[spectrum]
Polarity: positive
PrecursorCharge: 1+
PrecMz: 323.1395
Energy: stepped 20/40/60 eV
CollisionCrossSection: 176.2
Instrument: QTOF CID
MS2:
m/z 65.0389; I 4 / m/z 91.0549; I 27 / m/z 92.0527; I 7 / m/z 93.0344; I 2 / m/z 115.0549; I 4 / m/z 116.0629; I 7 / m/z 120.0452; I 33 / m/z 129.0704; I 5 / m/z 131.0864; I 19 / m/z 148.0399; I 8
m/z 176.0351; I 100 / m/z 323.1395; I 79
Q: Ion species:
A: [M+H]+
Q: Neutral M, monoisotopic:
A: 322.1317
Q: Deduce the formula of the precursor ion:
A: C19H19N2O3+
Q: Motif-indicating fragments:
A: 91.0549 = benzyl/tropylium
Q: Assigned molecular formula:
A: C19H18N2O3
Q: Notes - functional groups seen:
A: amide; benzene ring
Q: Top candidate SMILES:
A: CC1Cc2ccccc2CN1C(=O)c1cccc2c1oc(=O)n2C
